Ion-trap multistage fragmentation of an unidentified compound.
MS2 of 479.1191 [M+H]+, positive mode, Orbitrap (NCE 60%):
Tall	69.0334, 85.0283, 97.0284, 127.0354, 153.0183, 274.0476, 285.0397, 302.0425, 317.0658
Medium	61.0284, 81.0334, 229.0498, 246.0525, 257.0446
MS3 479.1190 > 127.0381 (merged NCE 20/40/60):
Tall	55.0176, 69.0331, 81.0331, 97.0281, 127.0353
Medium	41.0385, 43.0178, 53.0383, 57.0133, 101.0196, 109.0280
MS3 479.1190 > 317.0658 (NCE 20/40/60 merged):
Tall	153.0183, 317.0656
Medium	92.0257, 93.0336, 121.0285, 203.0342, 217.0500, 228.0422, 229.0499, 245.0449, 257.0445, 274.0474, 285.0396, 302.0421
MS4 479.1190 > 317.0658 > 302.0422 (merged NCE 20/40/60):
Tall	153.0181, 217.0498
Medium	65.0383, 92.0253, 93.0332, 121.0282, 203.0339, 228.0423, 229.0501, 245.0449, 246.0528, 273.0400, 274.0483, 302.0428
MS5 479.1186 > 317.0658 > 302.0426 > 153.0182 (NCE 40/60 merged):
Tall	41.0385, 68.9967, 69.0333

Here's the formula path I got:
C22H23O12+ -(C16H16O9)-> C6H7O3+
C22H23O12+ -(C6H10O5)-> C16H13O7+ -(CH3)-> C15H10O7+
{"formula": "C22H22O12", "class": "Phenylpropanoids and polyketides > Flavonoids > Flavonoid glycosides", "smiles": "COc1cc(-c2oc3cc(O)cc(O)c3c(=O)c2OC2OC(CO)C(O)C(O)C2O)ccc1O", "name": "isorhamnetin-3-O-glucoside", "reported_from": "Ginkgo biloba, Brassica rapa, Anthyllis onobrychoides and 65 more"}
